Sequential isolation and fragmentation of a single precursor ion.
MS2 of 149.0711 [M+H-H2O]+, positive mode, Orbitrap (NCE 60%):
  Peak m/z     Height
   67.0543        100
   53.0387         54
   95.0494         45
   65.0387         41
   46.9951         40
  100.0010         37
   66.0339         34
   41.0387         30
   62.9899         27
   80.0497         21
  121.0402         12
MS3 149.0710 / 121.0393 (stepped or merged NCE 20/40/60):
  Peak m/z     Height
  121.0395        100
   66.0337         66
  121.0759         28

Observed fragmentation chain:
C8H9N2O+, minus C2H4 gives C6H5N2O+
{"formula": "C8H10N2O2", "smiles": "C1CCCc2[nH]nc(C(=O)O)c21"}
